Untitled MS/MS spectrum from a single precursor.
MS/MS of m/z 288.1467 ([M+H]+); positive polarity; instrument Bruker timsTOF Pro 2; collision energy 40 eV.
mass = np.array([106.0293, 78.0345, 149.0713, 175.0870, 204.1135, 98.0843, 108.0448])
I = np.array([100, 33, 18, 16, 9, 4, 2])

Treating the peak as [M+H]+ leaves a neutral of 288.1467 - 1.0073 = 287.1394 Da.
Accurate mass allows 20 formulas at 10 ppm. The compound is C14H17N5O2 (+4.2 ppm, 9 rings plus double bonds).
What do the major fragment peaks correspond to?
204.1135 C11H14N3O+, loss of C3H4N2O
175.0870 C10H11N2O+, loss of C4H7N3O
149.0713 C8H9N2O+, loss of C6H9N3O
106.0293 C6H4NO+, loss of C8H14N4O
78.0345 C5H4N+, loss of C9H14N4O2
In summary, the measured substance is c1ncccc1C(=O)N1CCN(Cc2noc(C)n2)CC1, of composition C14H17N5O2.
